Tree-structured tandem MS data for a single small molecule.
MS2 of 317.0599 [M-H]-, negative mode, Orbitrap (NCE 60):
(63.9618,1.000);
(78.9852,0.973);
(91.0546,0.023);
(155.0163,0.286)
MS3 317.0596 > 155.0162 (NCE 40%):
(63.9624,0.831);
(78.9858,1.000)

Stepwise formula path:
C15H13N2O4S- -(C8H6N2O2)-> C7H7O2S-
Deduce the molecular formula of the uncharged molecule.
C15H14N2O4S
Structure, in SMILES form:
Cc1oc(NC(=O)CS(=O)(=O)c2ccccc2)c(C#N)c1C
